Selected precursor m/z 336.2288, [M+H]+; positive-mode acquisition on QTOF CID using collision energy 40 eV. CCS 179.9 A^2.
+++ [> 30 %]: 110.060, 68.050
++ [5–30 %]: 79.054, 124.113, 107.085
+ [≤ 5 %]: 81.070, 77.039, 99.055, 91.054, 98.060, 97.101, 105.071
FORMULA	C18H29N3O3
FRAGMENTS	124.113 C8H14N+, 110.060 C6H8NO+, 107.085 C8H11+, 79.054 C6H7+, 68.050 C4H6N+
GROUPS	urea
SMILES	CCOC1CC(NC(=O)N(C)Cc2c(C)noc2C)C12CCCC2
